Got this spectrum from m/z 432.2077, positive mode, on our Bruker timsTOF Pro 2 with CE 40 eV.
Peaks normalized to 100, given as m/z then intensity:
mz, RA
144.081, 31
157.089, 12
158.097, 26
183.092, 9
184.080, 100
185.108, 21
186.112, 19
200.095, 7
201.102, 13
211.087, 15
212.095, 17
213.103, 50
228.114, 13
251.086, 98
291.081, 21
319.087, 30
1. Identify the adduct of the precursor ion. [M+H]+
2. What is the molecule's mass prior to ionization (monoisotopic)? 431.1991
3. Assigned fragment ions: 319.087 C14H15N4O3S+, 228.114 C13H14N3O+, 211.087 C13H11N2O+, 184.080 C9H14NOS+, 183.092 C12H11N2+
4. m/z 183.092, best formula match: C12H11N2+
5. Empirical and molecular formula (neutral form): C21H29N5O3S
6. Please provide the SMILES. Cc1c(C(=O)NC2CCCCCC2)nnn1-c1cccc2c1CCN(S(C)(=O)=O)C2
